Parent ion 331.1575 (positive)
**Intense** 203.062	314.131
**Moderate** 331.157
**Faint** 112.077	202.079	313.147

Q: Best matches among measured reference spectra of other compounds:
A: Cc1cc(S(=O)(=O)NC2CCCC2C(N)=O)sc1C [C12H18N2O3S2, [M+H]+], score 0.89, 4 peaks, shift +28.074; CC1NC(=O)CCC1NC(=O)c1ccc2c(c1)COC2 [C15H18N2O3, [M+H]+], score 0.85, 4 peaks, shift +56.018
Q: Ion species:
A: [M+H]+
Q: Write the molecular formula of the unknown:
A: C17H19FN4O2
Q: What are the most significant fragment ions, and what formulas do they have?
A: 314.131 C17H17FN3O2+; 203.062 C11H8FN2O+
Q: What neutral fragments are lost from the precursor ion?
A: H3N (ammonia) to 314.131
Q: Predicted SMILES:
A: Cc1cn(-c2ccccc2F)nc1C(=O)NC1CCC(C(N)=O)C1
Q: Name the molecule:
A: rac-N-[(1R,3S)-3-carbamoylcyclopentyl]-1-(2-fluorophenyl)-4-methyl-1H-pyrazole-3-carboxamide
Q: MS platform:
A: Bruker timsTOF Pro 2
Q: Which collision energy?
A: 20 eV
Q: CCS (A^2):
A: 179.8
